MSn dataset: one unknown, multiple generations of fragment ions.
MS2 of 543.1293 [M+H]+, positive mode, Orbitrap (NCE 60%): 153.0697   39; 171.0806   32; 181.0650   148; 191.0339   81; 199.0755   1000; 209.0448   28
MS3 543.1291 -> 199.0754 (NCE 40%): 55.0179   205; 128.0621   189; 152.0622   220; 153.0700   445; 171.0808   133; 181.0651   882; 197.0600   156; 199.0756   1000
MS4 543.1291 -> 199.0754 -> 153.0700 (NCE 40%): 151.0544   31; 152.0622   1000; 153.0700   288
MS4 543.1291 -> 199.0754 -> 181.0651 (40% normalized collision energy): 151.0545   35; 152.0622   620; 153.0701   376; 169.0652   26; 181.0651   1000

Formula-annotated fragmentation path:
C30H23O10+ -(C17H12O8)-> C13H11O2+ -(CH2O2)-> C12H9+
C30H23O10+ -(C17H12O8)-> C13H11O2+ -(H2O)-> C13H9O+
Q: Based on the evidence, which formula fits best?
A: C30H22O10
Q: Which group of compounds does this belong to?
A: Phenylpropanoids and polyketides > Linear 1,3-diarylpropanoids > Chalcones and dihydrochalcones
Q: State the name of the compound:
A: Chamaechromone
Q: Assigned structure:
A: O=C(c1c(O)cc(O)cc1O)C(c1coc2cc(O)cc(O)c2c1=O)C(c1ccc(O)cc1)c1ccc(O)cc1
